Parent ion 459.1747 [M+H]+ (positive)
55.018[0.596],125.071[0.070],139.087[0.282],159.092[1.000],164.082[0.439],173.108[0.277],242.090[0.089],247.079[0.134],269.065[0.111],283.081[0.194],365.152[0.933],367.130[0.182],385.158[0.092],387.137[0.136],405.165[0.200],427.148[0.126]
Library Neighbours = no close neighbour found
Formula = C22H21F3N6O2
Smiles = C=CC(=O)Nc1cc(C)ccc1Nc1nc(Nc2cc(OC)ncc2C)ncc1C(F)(F)F
Instrument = Orbitrap ID-X
Collision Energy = 45% (normalized)
